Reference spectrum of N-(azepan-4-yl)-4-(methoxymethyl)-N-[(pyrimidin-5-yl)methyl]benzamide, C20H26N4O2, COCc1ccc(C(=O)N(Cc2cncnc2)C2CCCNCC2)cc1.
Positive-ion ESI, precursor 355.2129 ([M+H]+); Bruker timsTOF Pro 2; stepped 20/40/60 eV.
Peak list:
(89.039 m/z, 484) "C7H5+"
(96.081 m/z, 24) "C6H10N+"
(98.097 m/z, 984) "C6H12N+"
(118.042 m/z, 22) "C6H4N3+"
(121.065 m/z, 48) "C8H9O+"
(149.060 m/z, 999) "C9H9O2+"
(244.135 m/z, 23) "C15H18NO2+"
(258.124 m/z, 27) "C14H16N3O2+"
(355.214 m/z, 748) "C20H27N4O2+"
CCS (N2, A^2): 193.2
